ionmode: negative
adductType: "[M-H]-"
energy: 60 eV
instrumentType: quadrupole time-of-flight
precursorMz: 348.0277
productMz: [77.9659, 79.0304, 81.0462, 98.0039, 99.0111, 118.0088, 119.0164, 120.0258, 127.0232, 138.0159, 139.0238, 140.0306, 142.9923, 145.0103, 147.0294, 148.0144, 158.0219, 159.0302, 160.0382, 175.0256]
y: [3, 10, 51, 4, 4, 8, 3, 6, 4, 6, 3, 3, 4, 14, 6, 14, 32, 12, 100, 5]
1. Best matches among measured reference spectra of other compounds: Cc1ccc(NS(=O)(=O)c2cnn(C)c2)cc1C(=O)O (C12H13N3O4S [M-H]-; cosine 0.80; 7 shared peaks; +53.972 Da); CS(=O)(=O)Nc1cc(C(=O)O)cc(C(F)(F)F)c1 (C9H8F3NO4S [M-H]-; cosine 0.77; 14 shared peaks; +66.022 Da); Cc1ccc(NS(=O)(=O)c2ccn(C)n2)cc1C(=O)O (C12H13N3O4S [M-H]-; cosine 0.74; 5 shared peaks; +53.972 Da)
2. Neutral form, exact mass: 349.0344
3. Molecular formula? C12H10F3N3O4S
4. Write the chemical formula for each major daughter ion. 160.0382 C7H5F3N-; 158.0219 C7H3F3N-; 142.9923 C4H3N2O2S-; 138.0159 C7H2F2N-; 118.0088 C2H4N3OS-; 81.0462 C4H5N2-; 79.0304 C4H3N2-; 77.9659 NO2S-
5. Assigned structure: Cn1cc(S(=O)(=O)Nc2cc(C(=O)O)cc(C(F)(F)F)c2)cn1
6. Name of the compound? 3-(1-methyl-1H-pyrazole-4-sulfonamido)-5-(trifluoromethyl)benzoic acid
